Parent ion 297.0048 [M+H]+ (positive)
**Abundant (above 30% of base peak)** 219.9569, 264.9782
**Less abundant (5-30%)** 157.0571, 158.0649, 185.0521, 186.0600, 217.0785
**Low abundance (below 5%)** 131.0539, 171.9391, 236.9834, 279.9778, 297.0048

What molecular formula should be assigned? C9H11BrF2N2O2. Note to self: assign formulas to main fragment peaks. 264.9782 C8H8BrF2N2O+, 219.9569 C7H5BrF2N+, 217.0785 C9H11F2N2O2+. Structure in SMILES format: COC(=O)c1cc(Br)cn1CC(F)(F)CN. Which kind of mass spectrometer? Orbitrap ID-X. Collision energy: 30% (normalized).
